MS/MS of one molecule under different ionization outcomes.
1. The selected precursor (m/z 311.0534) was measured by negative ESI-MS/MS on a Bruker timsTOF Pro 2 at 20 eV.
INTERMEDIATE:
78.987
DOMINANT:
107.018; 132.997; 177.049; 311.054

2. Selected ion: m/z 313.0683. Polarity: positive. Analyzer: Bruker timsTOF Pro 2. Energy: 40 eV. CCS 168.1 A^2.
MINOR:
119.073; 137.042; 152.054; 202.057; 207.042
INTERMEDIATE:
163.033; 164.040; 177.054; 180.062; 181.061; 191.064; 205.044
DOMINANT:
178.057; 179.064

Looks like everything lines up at 312.0607 from 311.0534 as [M-H]-, 312.0610 from 313.0683 as [M+H]+ neutral.
{"formula": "C13H16N2O3S2", "fragments": "from the [M-H]- precursor, 177.049 C9H9N2S-, 132.997 C4H5O3S-, 107.018 C3H7O2S-, 78.987 CH3O2S-", "smiles": "CCS(=O)(=O)CC(=O)Nc1nc2c(C)ccc(C)c2s1"}
